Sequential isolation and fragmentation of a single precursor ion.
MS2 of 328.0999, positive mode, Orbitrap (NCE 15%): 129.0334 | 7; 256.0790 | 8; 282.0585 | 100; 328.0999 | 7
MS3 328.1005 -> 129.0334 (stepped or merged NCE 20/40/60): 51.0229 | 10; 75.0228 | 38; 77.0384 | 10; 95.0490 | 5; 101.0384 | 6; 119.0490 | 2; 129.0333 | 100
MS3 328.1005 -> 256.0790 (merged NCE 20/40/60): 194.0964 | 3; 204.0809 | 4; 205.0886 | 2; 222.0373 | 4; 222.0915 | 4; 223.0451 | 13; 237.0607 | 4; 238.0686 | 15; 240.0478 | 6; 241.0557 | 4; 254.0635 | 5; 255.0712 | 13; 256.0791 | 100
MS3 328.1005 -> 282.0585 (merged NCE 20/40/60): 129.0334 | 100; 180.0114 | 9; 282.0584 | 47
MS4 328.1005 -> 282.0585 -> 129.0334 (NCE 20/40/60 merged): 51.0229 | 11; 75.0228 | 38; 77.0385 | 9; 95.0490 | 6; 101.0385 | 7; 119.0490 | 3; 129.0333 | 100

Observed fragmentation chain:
C18H18NO3S+ -(C9H13NO2S)-> C9H5O+
C18H18NO3S+ -(C3H4O2)-> C15H14NOS+
C18H18NO3S+ -(C2H6O)-> C16H12NO2S+ -(C7H7NOS)-> C9H5O+
Question: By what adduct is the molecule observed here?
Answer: [M+H]+
Question: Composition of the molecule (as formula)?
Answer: C18H17NO3S
Question: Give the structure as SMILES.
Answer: CCOC(=O)c1c(NC(=O)C#Cc2ccccc2)sc(C)c1C
